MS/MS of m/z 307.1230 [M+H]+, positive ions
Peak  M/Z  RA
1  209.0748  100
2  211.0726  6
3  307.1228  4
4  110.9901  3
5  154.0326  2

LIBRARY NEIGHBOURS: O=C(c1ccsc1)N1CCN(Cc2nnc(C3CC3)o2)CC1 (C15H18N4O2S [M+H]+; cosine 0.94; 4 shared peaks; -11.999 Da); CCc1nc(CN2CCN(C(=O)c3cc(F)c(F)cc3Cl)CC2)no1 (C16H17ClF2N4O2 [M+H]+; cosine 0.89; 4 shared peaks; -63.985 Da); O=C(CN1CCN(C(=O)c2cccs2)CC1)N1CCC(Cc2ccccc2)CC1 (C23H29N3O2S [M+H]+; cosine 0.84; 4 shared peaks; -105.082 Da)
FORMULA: C14H18N4O2S
FRAGMENTS: 209.0748 C10H13N2OS+; 110.9901 C5H3OS+
NAME: 1-[(5-ethyl-1,3,4-oxadiazol-2-yl)methyl]-4-(thiophene-3-carbonyl)piperazine
SMILES: CCc1nnc(CN2CCN(C(=O)c3ccsc3)CC2)o1
INSTRUMENT: Bruker timsTOF Pro 2
COLLISION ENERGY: 20 eV
CCS: 173.5
